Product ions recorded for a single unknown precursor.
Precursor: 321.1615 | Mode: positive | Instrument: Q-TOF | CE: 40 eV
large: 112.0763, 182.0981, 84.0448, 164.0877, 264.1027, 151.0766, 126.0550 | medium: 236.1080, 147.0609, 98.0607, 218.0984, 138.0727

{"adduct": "[M+H]+", "formula": "C17H21FN2O3", "smiles": "CCN1CC(C(=O)N2CCOC(c3cccc(F)c3)C2)CC1=O"}
